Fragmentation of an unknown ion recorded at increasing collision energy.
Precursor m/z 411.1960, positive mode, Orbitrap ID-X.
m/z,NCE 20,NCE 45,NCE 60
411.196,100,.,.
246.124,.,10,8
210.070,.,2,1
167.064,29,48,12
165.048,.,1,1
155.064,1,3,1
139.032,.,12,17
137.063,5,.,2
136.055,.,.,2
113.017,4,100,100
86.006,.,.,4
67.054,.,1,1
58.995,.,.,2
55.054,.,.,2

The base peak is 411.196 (C21H27N6OS+) when the collision energy is low and 113.017 (C4H5N2S+) when it is high.
Question: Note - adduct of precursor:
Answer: [M+H]+
Question: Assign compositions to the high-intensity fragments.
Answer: 167.064 C8H11N2S+, 139.032 C6H7N2S+, 113.017 C4H5N2S+
Question: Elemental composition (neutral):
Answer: C21H26N6OS
Question: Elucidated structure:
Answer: Cc1nc(C(=O)NC2CCN(c3nccs3)CC2)nn1-c1ccccc1C(C)C
